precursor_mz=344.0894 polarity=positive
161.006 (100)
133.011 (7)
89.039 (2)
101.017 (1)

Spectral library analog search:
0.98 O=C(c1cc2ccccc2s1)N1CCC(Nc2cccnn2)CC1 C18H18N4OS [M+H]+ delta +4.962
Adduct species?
[M+H]+
Composition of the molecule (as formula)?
C17H17N3OS2
Moieties:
amide; benzene ring; piperidine; thiophene; thiazole
Propose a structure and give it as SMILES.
O=C(c1cc2ccccc2s1)N1CCC(Nc2nccs2)CC1
Instrument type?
Bruker timsTOF Pro 2
CE:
40 eV
CCS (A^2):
178.1
